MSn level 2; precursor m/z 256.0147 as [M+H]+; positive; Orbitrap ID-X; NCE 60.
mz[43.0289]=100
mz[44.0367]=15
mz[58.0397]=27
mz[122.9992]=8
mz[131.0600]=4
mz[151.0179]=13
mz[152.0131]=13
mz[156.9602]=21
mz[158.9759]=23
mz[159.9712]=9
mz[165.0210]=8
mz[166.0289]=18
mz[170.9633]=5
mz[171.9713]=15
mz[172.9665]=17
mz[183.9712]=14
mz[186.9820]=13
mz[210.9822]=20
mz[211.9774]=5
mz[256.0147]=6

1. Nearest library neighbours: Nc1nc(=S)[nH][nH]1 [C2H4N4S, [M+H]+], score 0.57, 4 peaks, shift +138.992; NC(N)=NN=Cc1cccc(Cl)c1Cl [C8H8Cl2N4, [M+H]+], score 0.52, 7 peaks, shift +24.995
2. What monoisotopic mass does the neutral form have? 255.0079
3. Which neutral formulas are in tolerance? C8H6F4NO2P (+0.8 ppm), C9H7Cl2N5 (-1.7 ppm), C6H10ClN3O4S (-2.5 ppm); 13 CHNOPSFCl formulas within 5 ppm
4. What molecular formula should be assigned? C9H7Cl2N5
5. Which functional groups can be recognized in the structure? benzene ring, aryl chloride
6. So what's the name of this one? lamotrigine
7. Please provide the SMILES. Nc1nnc(-c2cccc(Cl)c2Cl)c(N)n1
